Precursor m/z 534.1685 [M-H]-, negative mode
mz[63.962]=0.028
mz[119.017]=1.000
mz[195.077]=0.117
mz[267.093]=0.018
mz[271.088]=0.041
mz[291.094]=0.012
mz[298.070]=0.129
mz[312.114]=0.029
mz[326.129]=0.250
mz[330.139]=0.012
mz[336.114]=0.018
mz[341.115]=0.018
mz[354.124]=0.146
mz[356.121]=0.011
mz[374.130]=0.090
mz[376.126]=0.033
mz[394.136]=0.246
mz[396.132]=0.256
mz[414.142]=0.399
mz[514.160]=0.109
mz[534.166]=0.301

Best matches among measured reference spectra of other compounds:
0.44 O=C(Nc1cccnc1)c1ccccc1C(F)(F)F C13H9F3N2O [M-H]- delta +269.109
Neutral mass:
535.1764
Which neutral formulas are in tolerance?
C23H29F4N3O5S (-1.2 ppm), C19H32ClF2N3O10 (+2.5 ppm), C16H36Cl2N9O3PS (-3.5 ppm), C19H31FN7O6PS (-3.8 ppm); 227 CHNOPSFCl formulas within 5 ppm
Formula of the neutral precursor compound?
C23H29F4N3O5S
Parent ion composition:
C23H28F4N3O5S-
What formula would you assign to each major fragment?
354.124 C17H16F4N3O-, 119.017 C4H7O2S-
Which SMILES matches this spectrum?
C1(NC(=O)C(=O)C(CC)NC(=O)C(CS(=O)(=O)CC2CC2)NC(c2ccc(F)cc2)C(F)(F)F)CC1
Which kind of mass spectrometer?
Orbitrap ID-X
Energy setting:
NCE 15%
